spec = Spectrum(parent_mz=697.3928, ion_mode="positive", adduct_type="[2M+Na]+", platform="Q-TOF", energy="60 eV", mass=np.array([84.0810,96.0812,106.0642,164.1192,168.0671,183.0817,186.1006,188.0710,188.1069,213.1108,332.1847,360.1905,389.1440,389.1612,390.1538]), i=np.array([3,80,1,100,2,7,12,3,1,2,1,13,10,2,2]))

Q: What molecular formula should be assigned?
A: C18H23N7
Q: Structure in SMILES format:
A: c1ccnn1CC1CCCN1Cc1nnnn1-c1c(C)cccc1C
